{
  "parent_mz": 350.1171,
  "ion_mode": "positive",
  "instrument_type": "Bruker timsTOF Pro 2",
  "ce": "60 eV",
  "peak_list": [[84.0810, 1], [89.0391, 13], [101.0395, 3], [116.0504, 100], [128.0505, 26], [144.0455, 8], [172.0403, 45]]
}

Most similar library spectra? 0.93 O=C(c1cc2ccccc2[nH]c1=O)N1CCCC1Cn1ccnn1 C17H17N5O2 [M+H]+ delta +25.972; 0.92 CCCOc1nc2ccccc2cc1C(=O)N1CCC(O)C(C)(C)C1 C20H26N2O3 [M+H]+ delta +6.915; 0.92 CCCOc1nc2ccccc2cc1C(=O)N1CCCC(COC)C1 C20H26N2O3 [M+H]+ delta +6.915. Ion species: [M+H]+. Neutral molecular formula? C16H19N3O4S. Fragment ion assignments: 172.0403 C10H6NO2+; 144.0455 C9H6NO+; 128.0505 C9H6N+; 116.0504 C8H6N+. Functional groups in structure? amide; sulfonamide; benzene ring; pyridine; piperidine. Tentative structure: CS(=O)(=O)NC1CCCN(C(=O)c2cc3ccccc3[nH]c2=O)C1.
